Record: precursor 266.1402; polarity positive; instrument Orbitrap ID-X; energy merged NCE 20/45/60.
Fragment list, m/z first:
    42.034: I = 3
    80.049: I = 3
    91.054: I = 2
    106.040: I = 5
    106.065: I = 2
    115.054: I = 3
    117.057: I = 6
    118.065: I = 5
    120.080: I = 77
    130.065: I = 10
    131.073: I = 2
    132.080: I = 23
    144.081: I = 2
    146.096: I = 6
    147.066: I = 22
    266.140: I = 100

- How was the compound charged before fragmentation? [M+H]+
- Exact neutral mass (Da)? 265.1327
- Formula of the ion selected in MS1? C15H16N5+
- Which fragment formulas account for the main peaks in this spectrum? 147.066 C7H7N4+; 132.080 C9H10N+; 120.080 C8H10N+
- m/z 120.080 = C8H10N+
- Neutral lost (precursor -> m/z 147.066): C8H9N
- Molecular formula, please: C15H15N5
- Unsaturation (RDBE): 11
- What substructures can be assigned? aniline nitrogen, nitrile, pyridine, piperidine
- Identify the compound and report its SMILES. c1cc(C2CCCN(c3cncc(C#N)n3)C2)ccn1
